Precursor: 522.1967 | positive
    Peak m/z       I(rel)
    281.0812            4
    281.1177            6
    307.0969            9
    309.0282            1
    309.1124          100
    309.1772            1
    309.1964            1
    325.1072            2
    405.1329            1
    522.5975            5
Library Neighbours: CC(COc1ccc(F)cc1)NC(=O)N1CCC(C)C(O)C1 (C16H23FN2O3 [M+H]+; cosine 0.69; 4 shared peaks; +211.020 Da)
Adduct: [M+NH4]+
Neutral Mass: 504.1632
Candidate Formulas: C24H30Cl2N6S (-0.2 ppm), C25H28O11 (-0.6 ppm), C22H34ClN2O5PS (+2.8 ppm), C17H26FN8O7P (-3.4 ppm); 213 CHNOPSFCl formulas within 5 ppm
Formula: C25H28O11
Precursor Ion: C25H32NO11+
Class: 2-arylbenzofuran flavonoids
Smiles: COc1cc(C(O)CCOC2OC(CO)C(O)C(O)C2O)cc2cc(-c3ccc4c(c3)OCO4)oc12
Instrument: Orbitrap ID-X
Collision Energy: NCE 20
